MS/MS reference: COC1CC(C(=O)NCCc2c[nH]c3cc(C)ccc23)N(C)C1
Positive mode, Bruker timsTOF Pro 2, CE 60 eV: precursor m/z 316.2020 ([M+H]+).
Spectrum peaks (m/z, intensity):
    67.042|3%
    80.050|4%
    82.066|100%
    114.092|12%
    143.074|11%
    158.097|4%
CCS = 172.8
